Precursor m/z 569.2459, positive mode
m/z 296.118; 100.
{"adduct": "[2M+Na]+", "formula": "C15H16FN3O", "precursor_ion": "C30H32F2N6NaO2+", "instrument": "Bruker timsTOF Pro 2", "collision_energy": "20 eV", "ccs": "224.2"}
